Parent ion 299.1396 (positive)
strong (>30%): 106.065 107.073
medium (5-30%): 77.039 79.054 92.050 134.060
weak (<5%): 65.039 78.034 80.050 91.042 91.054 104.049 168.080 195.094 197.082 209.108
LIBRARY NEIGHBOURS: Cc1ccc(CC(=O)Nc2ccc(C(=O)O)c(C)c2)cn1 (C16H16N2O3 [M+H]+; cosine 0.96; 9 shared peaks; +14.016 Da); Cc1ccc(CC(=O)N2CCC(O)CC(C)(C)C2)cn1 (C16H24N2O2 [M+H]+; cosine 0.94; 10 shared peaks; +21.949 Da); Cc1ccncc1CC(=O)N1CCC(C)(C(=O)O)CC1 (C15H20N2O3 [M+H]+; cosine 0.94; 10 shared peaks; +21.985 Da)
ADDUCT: [M+H]+
FORMULA: C17H18N2O3
RDBE: 10
SMILES: COC(=O)c1cc(NC(=O)Cc2ccc(C)nc2)ccc1C
INSTRUMENT: Bruker timsTOF Pro 2
COLLISION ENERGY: 60 eV
CCS: 169.2
